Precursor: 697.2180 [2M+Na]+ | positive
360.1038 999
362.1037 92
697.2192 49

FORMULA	C20H19NO2S
INSTRUMENT	Bruker timsTOF Pro 2
COLLISION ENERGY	20 eV
CCS	246.6
